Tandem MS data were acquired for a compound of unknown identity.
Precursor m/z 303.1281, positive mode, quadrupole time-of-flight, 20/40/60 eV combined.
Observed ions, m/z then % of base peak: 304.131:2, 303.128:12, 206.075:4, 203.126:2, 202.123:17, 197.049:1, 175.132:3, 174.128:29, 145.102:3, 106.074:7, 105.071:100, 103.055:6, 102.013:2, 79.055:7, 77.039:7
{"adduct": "[M+H]+", "formula": "C15H18N4OS", "smiles": "c1(C)cccc(CN(CC(=O)Nc2nncs2)C2CC2)c1", "name": "2-{cyclopropyl[(3-methylphenyl)methyl]amino}-N-(1,3,4-thiadiazol-2-yl)acetamide"}
